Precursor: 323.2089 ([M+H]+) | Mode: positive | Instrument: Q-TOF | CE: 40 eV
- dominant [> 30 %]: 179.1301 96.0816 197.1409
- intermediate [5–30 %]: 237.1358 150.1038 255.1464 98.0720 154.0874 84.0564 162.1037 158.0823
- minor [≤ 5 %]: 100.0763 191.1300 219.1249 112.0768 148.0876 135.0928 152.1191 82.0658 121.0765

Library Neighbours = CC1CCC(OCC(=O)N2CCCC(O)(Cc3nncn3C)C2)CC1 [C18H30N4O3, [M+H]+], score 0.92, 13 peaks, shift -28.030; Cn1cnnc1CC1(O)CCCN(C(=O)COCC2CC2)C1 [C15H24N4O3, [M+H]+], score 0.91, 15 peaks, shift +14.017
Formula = C16H26N4O3
Fragments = 237.1358 C11H17N4O2+; 197.1409 C9H17N4O+; 179.1301 C9H15N4+; 150.1038 C8H12N3+; 96.0816 C6H10N+
Smiles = Cn1cnnc1CC1(O)CCCN(C(=O)COC2CCCC2)C1
